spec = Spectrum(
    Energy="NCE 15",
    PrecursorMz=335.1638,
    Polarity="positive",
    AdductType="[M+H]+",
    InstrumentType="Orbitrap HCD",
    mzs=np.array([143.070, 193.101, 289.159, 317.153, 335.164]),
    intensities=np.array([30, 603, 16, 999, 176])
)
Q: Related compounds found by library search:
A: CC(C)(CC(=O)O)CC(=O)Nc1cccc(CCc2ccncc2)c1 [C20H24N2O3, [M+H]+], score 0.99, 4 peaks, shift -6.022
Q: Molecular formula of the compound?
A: C14H26N2O5S
Q: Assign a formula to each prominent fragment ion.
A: 317.153 C14H25N2O4S+, 193.101 C7H17N2O2S+, 143.070 C7H11O3+
Q: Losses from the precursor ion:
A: H2O (water) to 317.153
Q: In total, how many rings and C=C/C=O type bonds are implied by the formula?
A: 3
Q: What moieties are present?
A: carboxylic acid, amide, sulfonamide, piperazine
Q: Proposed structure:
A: CCCS(=O)(=O)N1CCN(C(=O)CC(C)(C)CC(=O)O)CC1
